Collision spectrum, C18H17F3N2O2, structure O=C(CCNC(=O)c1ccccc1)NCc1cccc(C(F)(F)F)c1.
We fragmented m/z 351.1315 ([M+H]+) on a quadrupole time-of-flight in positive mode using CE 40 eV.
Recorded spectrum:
77.0387 14 = C6H5+ | 105.0338 100 = C7H5O+ | 122.0606 2 = C7H8NO+ | 134.0604 5 = C8H8NO+ | 159.0420 14 = C8H6F3+ | 176.0704 3 = C10H10NO2+ | 230.0791 2 = C11H11F3NO+
CCS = 185.2
